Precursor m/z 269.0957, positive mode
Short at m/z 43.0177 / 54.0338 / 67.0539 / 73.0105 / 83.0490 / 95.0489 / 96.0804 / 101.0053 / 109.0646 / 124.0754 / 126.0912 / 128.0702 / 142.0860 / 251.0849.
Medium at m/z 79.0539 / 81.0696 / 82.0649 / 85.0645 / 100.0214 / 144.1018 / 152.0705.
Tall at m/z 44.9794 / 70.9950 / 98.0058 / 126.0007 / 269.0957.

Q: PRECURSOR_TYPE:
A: [M+H]+
Q: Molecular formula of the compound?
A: C12H16N2O3S
Q: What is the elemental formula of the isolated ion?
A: C12H17N2O3S+
Q: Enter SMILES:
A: Cc1ncsc1C(=O)N1CCC(CC(=O)O)CC1
Q: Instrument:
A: Orbitrap ID-X, MSn scans merged into one pseudo-MS2
Q: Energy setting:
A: stepped or merged NCE 20/40/45/60
